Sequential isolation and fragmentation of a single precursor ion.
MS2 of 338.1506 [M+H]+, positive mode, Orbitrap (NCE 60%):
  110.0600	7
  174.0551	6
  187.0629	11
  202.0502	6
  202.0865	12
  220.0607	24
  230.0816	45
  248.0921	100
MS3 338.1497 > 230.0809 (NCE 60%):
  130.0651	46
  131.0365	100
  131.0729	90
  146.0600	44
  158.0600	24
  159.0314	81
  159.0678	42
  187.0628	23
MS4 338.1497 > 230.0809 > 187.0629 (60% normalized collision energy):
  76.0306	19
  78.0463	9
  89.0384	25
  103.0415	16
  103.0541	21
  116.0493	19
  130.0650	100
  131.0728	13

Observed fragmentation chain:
C19H20N3O3+ -(C6H8N2)-> C13H12NO3+ -(C2H3O)-> C11H9NO2+
formula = C19H19N3O3
smiles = CCn1cc(C(=O)NCc2ccccn2)c(=O)c2cc(OC)ccc21
